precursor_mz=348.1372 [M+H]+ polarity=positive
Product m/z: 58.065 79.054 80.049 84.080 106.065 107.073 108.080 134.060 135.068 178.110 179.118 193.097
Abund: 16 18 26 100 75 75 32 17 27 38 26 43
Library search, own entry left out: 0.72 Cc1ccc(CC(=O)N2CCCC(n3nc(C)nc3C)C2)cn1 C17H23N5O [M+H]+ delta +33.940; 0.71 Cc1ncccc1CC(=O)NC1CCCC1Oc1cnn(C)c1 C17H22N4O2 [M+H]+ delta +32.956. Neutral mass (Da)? 347.1304. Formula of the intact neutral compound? C17H21N3O3S. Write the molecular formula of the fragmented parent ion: C17H22N3O3S+. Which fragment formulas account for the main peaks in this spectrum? 178.110 C10H14N2O+, 108.080 C7H10N+, 107.073 C7H9N+, 106.065 C7H8N+, 84.080 C5H10N+. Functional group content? lactam, aniline nitrogen, sulfonamide, benzene ring. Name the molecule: 2-ETHYL-N-(3-METHYLPHENYL)-1-OXO-1H,2H,3H,4H,5H-PYRROLO[1,2-A][1,4]DIAZEPINE-8-SULFONAMIDE. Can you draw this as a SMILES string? CCN1CCCn2cc(S(=O)(=O)Nc3cccc(C)c3)cc2C1=O. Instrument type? Orbitrap ID-X. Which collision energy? NCE 60.
